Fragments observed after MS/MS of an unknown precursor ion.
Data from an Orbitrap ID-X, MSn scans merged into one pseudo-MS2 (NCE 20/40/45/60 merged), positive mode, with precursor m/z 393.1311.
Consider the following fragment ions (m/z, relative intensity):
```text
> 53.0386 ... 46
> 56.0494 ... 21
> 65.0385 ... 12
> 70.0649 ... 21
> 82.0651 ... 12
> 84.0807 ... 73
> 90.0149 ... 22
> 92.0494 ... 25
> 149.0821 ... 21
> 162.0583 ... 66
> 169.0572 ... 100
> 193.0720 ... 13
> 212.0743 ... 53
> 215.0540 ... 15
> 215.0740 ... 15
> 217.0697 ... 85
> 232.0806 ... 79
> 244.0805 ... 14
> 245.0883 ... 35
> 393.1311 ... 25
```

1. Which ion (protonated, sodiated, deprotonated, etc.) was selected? [M+H]+
2. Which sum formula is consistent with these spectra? C14H19F3N6O2S
3. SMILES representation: Cc1c(NCC2CCCN2S(C)(=O)=O)nn2c(C(F)(F)F)nnc2c1C
